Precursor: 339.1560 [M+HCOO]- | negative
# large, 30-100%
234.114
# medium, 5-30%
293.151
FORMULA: C15H22N2O4
SMILES: CC(C)c1ccoc1C(=O)N1CCCC(O)(CC(N)=O)C1
NAME: 2-{3-hydroxy-1-[3-(propan-2-yl)furan-2-carbonyl]piperidin-3-yl}acetamide
INSTRUMENT: Bruker timsTOF Pro 2
COLLISION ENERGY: 20 eV
CCS: 176.6
